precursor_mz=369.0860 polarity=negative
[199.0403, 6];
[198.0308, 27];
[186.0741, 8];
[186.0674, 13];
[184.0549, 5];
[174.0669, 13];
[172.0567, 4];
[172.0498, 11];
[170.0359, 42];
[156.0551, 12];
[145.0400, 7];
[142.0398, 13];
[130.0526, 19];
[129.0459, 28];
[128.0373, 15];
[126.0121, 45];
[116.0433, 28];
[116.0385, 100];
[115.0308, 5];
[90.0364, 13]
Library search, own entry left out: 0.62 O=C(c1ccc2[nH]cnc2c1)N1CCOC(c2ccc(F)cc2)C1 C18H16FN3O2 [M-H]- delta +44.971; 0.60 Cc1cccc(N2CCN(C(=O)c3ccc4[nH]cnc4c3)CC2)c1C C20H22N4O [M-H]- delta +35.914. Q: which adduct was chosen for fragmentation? [M-H]-. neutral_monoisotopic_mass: 370.0945. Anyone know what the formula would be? C17H15ClN6O2. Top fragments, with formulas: 126.0121 C6H5ClN-; 90.0364 C6H4N-. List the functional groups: amide; benzene ring; aryl chloride. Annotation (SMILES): CN(CC(=O)Nc1ccccc1Cl)C(=O)c1cccc(-n2cnnn2)c1. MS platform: Bruker timsTOF Pro 2. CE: 60 eV. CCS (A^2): 181.6.
